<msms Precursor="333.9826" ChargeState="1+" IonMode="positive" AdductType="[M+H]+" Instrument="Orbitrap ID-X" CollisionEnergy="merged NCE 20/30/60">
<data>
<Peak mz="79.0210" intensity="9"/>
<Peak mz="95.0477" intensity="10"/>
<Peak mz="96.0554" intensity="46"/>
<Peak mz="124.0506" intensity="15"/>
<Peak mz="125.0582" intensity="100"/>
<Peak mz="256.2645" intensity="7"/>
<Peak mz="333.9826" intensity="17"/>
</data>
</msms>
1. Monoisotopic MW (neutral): 332.9742
2. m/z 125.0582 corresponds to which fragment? C5H7N3O+
3. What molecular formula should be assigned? C11H9Cl2N3O3S
4. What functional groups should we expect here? methoxy; aniline nitrogen; sulfonamide; benzene ring; aryl chloride
5. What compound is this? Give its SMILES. Clc1c(Cl)cccc1S(=O)(=O)Nc1nccnc1OC
